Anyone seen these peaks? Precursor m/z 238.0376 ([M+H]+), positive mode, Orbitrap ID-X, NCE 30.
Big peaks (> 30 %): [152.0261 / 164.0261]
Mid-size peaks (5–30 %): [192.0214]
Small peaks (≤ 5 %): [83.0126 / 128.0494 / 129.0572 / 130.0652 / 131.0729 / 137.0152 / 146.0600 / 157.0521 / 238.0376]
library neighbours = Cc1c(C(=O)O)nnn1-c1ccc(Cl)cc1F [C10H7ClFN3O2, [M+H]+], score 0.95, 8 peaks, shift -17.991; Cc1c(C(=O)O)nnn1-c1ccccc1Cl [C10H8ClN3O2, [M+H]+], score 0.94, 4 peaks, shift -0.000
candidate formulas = C9H8N3O3P (0.0 ppm), C10H8ClN3O2 (-0.8 ppm), C8H12FNO2S2 (+4.1 ppm), C5H11ClF3N3S (-4.7 ppm); 10 CHNOPSFCl formulas within 5 ppm
formula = C10H8ClN3O2
smiles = Cc1c(C(=O)O)nnn1-c1cccc(Cl)c1
name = 1-(3-chlorophenyl)-5-methyl-1H-1,2,3-triazole-4-carboxylic acid
